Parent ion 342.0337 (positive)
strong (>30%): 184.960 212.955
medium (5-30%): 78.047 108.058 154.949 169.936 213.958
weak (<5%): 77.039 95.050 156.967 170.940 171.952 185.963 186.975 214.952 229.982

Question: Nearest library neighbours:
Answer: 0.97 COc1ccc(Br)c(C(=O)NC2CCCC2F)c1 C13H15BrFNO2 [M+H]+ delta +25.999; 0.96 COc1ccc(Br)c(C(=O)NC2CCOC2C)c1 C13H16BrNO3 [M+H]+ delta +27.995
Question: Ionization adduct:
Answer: [M+H]+
Question: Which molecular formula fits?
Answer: C14H16BrNO4
Question: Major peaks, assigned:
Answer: 212.955 C8H6BrO2+, 184.960 C7H6BrO+, 169.936 C6H3BrO+
Question: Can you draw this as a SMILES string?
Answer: O(C)c1ccc(Br)c(C(=O)NC(C)(C(=O)O)C2CC2)c1
Question: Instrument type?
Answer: Bruker timsTOF Pro 2
Question: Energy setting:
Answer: 40 eV
Question: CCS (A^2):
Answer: 163.0
